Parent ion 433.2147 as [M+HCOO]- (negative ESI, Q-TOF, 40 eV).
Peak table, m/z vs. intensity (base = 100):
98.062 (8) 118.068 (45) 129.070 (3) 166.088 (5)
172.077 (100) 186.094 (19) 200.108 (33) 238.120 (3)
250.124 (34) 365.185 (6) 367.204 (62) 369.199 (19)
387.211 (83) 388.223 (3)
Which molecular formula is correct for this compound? C22H29FN2O3
Structural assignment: CC(C)C(F)C(=O)NCC1(O)CCN(C(=O)c2ccc3c(c2)CCC=C3)CC1
